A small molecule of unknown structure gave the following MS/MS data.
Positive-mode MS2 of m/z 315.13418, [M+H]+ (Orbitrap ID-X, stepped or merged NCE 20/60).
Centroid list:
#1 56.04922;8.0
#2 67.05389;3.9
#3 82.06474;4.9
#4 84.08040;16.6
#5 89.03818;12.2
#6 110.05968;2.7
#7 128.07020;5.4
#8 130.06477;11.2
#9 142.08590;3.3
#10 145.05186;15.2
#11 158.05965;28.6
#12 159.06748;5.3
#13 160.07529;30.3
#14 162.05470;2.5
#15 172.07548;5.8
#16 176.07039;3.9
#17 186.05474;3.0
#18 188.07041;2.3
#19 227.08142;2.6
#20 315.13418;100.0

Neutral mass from [M+H]+: 315.13418 - 1.0073 = 314.1269 Da.
Q: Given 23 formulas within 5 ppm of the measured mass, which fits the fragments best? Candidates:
C17H18N2O4 +0.8 ppm, 100%
C10H18N8O2S -1.4 ppm, 97%
C11H19N6O3P +4.1 ppm, 98%
Fragment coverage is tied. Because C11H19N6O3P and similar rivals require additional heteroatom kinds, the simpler C17H18N2O4 is chosen (+0.8 ppm; RDBE 10).
Peak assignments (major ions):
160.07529 C10H10NO+, loss of C7H9NO3
158.05965 C10H8NO+, loss of C7H11NO3
145.05186 C9H7NO+, loss of C8H12NO3
130.06477 C9H8N+, loss of C8H11NO4
128.07020 C6H10NO2+, loss of C11H9NO2
84.08040 C5H10N+, loss of C12H9NO4; tetrahydropyridinium (piperidine type)
56.04922 C3H6N+, loss of C14H13NO4
Annotation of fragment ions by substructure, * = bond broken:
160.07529 *c1cc(=O)c2ccccc2n1C
158.05965 *c1cc(=O)c2ccccc2n1C
145.05186 *c1cc(=O)c2ccccc2n1*
128.07020 *N1CCCC(C(=O)O)C1
Pretty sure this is Cn1c(C(=O)N2CCCC(C(=O)O)C2)cc(=O)c2ccccc21 - formula checks out as C17H18N2O4.
